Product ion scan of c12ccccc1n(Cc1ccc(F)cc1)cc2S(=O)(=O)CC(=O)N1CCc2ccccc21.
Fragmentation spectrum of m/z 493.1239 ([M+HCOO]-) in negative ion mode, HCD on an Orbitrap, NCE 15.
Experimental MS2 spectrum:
tall [over 30%]: [447.1169]
medium [5 to 30%]: [44.9976	328.0434]
